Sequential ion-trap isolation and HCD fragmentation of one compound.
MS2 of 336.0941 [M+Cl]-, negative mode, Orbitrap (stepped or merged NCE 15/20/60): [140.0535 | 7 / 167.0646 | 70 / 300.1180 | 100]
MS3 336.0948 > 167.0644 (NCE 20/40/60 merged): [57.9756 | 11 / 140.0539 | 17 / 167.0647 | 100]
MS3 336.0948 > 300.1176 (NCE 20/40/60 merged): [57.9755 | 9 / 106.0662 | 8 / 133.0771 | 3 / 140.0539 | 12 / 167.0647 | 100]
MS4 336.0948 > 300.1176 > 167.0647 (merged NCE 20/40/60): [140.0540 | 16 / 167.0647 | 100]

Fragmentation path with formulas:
C16H19ClN3OS- -(C8H8ClNO)-> C8H11N2S-
C16H19ClN3OS- -(ClH)-> C16H18N3OS- -(C8H7NO)-> C8H11N2S-
Formula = C16H19N3OS
Smiles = Cc1ccc(NC(=O)Nc2nc3c(s2)CC(C)CC3)cc1
Name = 1-(4-methylphenyl)-3-(6-methyl-4,5,6,7-tetrahydro-1,3-benzothiazol-2-yl)urea
